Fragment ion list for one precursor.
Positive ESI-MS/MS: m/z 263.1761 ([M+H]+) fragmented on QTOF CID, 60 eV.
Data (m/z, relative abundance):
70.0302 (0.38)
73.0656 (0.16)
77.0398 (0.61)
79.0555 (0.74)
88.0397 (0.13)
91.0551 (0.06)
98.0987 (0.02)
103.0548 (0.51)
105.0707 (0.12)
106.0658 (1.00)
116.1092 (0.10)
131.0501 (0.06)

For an [M+H]+ ion, the uncharged species has mass 263.1761 - 1.0073 = 262.1688 Da.
For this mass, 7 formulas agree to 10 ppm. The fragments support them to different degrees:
C12H23FN2O3 -1.7 ppm, 52%
C15H22N2O2 +2.7 ppm, 97%
C8H19FN8O +8.5 ppm, 54%
The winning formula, C15H22N2O2, shows a +2.7 ppm deviation and RDBE 6.
Candidate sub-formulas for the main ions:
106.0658 C7H8N+, loss of C8H15NO2
103.0548 C8H7+, loss of C7H16N2O2
79.0555 C6H7+, loss of C9H16N2O2
77.0398 C6H5+, loss of C9H18N2O2; phenyl
70.0302 C3H4NO+, loss of C12H19NO
Which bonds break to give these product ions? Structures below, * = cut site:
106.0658 *C(N)c1ccccc1
103.0548 *CC(*)c1ccccc1
79.0555 *c1ccccc1
77.0398 *c1ccccc1
Match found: C15H22N2O2 / NC(CC(=O)N1CCOC(C)(C)C1)c1ccccc1
